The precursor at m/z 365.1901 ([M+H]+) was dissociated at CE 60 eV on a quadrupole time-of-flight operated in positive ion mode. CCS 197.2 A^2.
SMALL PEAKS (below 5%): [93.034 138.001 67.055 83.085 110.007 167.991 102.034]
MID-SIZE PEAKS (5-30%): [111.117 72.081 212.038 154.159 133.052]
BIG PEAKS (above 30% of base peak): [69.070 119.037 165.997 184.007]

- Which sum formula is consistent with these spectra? C19H28N2O3S
- Which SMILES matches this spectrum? C1CCCCC1C(C)N(C)Cc1nc2cc(S(=O)(=O)CC)ccc2o1
